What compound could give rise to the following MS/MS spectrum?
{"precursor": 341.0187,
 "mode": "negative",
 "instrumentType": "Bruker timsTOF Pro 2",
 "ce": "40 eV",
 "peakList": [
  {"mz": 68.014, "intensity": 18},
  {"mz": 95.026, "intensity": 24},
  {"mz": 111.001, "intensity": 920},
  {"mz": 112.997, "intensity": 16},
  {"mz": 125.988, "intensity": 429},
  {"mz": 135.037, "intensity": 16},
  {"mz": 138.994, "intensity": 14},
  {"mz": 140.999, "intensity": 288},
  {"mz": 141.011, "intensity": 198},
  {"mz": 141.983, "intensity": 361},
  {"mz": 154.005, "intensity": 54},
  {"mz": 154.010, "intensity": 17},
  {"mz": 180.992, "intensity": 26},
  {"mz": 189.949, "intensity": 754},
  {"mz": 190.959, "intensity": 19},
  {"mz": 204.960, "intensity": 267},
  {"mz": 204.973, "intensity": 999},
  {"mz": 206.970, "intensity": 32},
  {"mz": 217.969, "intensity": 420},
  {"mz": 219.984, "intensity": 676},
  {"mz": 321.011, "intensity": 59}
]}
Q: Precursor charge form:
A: [M-H]-
Q: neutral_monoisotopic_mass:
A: 342.0253
Q: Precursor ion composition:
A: C11H12ClF2N2O4S-
Q: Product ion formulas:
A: 219.984 C7H7ClNO3S-; 217.969 C7H5ClNO3S-; 204.973 C7H6ClO3S-; 189.949 C6H3ClO3S-; 111.001 C6H4Cl-
Q: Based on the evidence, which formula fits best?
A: C11H13ClF2N2O4S
Q: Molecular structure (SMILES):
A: COc1ccc(S(=O)(=O)NCC(=O)NCC(F)F)cc1Cl
